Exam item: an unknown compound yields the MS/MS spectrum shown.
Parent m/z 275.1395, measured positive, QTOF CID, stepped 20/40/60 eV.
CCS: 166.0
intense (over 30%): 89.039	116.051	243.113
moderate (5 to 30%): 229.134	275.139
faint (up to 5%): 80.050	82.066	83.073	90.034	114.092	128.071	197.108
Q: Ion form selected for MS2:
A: [M+H]+
Q: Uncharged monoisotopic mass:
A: 274.1317
Q: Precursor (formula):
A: C15H19N2O3+
Q: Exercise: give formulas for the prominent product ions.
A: 243.113 C14H15N2O2+, 116.051 C8H6N+, 89.039 C7H5+
Q: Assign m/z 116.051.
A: C8H6N+
Q: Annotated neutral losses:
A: CH4O (methanol) to 243.113
Q: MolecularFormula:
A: C15H18N2O3
Q: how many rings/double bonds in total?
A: 8
Q: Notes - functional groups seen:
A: carboxylic acid, methoxy, tertiary amine, nitrile, benzene ring, pyrrolidine
Q: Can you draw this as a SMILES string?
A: COCC1(C(=O)O)CCCN1Cc1ccc(C#N)cc1
